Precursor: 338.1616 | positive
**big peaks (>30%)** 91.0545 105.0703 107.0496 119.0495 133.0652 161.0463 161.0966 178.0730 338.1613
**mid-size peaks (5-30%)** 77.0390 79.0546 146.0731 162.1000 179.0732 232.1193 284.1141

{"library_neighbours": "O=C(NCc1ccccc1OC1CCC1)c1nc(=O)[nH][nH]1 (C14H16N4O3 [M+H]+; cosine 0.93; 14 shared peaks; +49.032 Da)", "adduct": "[M+H]+", "neutral_mass": "337.1539", "formula": "C18H19N5O2", "precursor_ion": "C18H20N5O2+", "fragments": "178.0730 C7H8N5O+; 161.0966 C11H13O+; 161.0463 C7H5N4O+; 107.0496 C7H7O+; 91.0545 C7H7+", "diagnostic_ions": "91.0545 = benzyl/tropylium; 77.0390 = phenyl", "groups": "amide; benzene ring; pyrimidine", "smiles": "Cc1ccnc2nc(C(=O)NCc3ccccc3OC3CCC3)nn12", "name": "N-[(2-cyclobutoxyphenyl)methyl]-7-methyl-[1,2,4]triazolo[1,5-a]pyrimidine-2-carboxamide", "instrument": "Bruker timsTOF Pro 2", "collision_energy": "20/40/60 eV combined", "ccs": "184.2"}
